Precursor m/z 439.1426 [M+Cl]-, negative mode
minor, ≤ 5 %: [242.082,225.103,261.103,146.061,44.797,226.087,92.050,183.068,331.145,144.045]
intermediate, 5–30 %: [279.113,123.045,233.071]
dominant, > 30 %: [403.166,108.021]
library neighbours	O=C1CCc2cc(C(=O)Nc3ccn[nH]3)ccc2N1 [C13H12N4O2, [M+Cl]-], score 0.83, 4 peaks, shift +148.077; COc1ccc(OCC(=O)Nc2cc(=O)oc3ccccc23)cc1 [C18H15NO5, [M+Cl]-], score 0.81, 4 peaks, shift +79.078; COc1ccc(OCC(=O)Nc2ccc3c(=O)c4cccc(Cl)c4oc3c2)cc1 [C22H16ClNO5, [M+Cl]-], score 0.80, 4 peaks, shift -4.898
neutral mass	404.1736
formula	C24H24N2O4
precursor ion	C24H24ClN2O4-
fragments	403.166 C24H23N2O4-, 279.113 C17H15N2O2-, 123.045 C7H7O2-
groups	amide, methoxy, benzene ring
smiles	COc1ccc(OC(C)C(=O)Nc2ccccc2C(=O)NCc2ccccc2)cc1
instrument	Orbitrap ID-X, MSn scans merged into one pseudo-MS2
collision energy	stepped or merged NCE 15/20/40/60
